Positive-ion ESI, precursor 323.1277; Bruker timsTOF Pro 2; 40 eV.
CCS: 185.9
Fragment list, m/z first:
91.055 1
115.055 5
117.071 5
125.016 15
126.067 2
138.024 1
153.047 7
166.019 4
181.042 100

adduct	[M+H]+
neutral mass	322.1197
precursor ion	C15H20ClN4O2+
fragments	181.042 C10H10ClO+; 153.047 C9H10Cl+; 125.016 C7H6Cl+
diagnostic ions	125.016 = chlorobenzyl
formula	C15H19ClN4O2
rdbe	8
groups	amide, benzene ring, aryl chloride
smiles	CC(C)c1ccc(C(=O)NCCCc2nc(=O)[nH][nH]2)cc1Cl
